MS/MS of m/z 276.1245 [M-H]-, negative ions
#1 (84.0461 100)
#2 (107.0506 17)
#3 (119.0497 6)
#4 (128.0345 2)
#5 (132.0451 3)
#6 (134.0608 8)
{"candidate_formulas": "C15H19NO4 (+1.3 ppm), C16H15N5 (-3.5 ppm), C9H20N5O3P (+5.1 ppm), C16H20FNS (+6.2 ppm); 14 CHNOPSFCl formulas within 10 ppm", "formula": "C15H19NO4", "groups": "carboxylic acid, amide, benzene ring", "smiles": "C1(C(=O)O)CC1C(=O)NCc1ccc(C)cc1OCC", "instrument": "Bruker timsTOF Pro 2", "collision_energy": "40 eV", "ccs": "168.9"}
